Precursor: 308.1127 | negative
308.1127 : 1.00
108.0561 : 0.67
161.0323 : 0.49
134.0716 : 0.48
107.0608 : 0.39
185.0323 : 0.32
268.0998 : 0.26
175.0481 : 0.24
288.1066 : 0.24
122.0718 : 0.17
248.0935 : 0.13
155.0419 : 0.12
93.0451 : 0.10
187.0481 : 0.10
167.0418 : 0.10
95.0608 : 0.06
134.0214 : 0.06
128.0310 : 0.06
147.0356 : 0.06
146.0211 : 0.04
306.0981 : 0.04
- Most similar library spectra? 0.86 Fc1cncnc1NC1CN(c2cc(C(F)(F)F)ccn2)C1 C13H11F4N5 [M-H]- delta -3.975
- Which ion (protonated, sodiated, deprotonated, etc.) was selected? [M-H]-
- Possible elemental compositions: C14H14F3N5 (-0.5 ppm), C9H20FN7S2 (-1.9 ppm), C15H19NO6 (-4.1 ppm), C11H15N7O4 (+4.6 ppm); 14 CHNOPSFCl formulas within 5 ppm
- Elemental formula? C14H14F3N5
- Fragment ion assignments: 161.0323 C6H4F3N2-, 134.0716 C7H8N3-, 108.0561 C5H6N3-
- Can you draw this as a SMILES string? Cc1cc(NC2CN(c3cc(C(F)(F)F)ccn3)C2)ncn1
- Known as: 6-methyl-N-{1-[4-(trifluoromethyl)pyridin-2-yl]azetidin-3-yl}pyrimidin-4-amine
- MS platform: Orbitrap ID-X
- CE: NCE 20/30/60 merged
